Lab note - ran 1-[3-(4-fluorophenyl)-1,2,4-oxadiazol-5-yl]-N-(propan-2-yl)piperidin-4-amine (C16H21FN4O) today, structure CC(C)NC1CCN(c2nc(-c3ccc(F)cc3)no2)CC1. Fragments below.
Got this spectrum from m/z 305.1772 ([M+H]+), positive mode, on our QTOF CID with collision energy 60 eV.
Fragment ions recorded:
peak 74.015 / 0.10 | peak 75.023 / 0.22 [C6H3+] | peak 82.066 / 0.04 [C5H8N+] | peak 83.030 / 0.21 | peak 84.082 / 0.07 [C5H10N+] | peak 95.030 / 1.00 [C6H4F+] | peak 99.056 / 0.12 | peak 122.041 / 0.02 | peak 123.036 / 0.04 | peak 135.036 / 0.78 [C7H4FN2+] | peak 149.051 / 0.02 | peak 163.030 / 0.19 [C8H4FN2O+]
Ion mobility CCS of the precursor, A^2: 174.1
